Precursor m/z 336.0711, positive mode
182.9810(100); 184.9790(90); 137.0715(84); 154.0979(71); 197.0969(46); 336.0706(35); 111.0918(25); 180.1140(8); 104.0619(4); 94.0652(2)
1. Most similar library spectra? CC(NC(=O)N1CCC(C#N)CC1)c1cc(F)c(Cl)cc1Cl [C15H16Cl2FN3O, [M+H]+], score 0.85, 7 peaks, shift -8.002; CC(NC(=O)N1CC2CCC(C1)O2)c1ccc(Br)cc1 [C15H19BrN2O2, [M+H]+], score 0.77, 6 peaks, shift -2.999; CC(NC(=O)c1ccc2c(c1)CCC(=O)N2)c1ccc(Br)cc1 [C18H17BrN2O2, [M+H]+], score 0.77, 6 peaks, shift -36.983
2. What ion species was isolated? [M+H]+
3. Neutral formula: C15H18BrN3O
4. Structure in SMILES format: CC(NC(=O)N1CCC(C#N)CC1)c1ccc(Br)cc1
5. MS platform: Bruker timsTOF Pro 2
6. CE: 20 eV
7. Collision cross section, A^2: 173.8
